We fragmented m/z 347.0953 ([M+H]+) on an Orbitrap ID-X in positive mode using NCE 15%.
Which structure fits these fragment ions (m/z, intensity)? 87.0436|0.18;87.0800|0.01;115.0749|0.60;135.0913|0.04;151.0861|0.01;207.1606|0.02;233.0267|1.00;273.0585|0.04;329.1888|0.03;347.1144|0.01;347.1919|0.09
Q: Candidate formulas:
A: C15H20Cl2F4 (+0.6 ppm), C18H18O5S (+1.5 ppm), C10H14N6O8 (+2.1 ppm), C19H20ClO2P (-2.7 ppm), C11H12F6N4O2 (+4.6 ppm); 49 CHNOPSFCl formulas within 5 ppm
Q: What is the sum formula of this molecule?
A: C18H18O5S
Q: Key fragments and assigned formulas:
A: 273.0585 C15H13O3S+; 233.0267 C12H9O3S+; 115.0749 C6H11O2+; 87.0436 C4H7O2+
Q: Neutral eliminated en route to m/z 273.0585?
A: C3H6O2
Q: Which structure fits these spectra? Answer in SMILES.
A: c1ccc2c(c1OC(C)(C)C(=O)OCC)S(=O)(=O)c1ccccc1-2
